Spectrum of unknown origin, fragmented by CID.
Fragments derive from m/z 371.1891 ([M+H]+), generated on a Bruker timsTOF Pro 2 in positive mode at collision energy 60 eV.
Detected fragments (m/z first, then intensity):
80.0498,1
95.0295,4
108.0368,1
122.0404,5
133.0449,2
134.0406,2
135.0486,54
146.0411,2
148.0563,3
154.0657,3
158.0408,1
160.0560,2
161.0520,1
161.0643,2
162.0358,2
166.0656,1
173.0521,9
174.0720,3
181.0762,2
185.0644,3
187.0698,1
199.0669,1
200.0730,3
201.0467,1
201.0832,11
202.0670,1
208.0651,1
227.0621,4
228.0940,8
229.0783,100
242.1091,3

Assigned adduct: [M+H]+. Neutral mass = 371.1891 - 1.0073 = 370.1818 Da.
62 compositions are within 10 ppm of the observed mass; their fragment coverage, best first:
C20H23FN4O2 +3.6 ppm, 94%
C10H21F3N10O2 +4.6 ppm, 86%
C11H25F2N8O2P +3.3 ppm, 82%
C12H25ClF2N8O +2.8 ppm, 70%
C14H31ClN4O3S +3.5 ppm, 64%
C20H23FN4O2 (+3.6 ppm, RDBE 11) gives the best fit to the product ions.
Top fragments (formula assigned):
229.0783 C13H10FN2O+, loss of C7H14N2O
228.0940 C13H11FN3+, loss of C7H13NO2
201.0832 C12H10FN2+, loss of C8H14N2O2
173.0521 C10H6FN2+, loss of C10H18N2O2
95.0295 C6H4F+, loss of C14H20N4O2
Interpreted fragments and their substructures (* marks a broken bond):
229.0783 *C(=O)c1nn(-c2ccccc2F)c2c1CCC2
201.0832 *c1nn(-c2ccccc2F)c2c1CCC2
95.0295 *c1ccccc1F
Identified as O=C1CN(C(=O)c2nn(-c3ccccc3F)c3c2CCC3)CCCN1CC (molecular formula C20H23FN4O2).
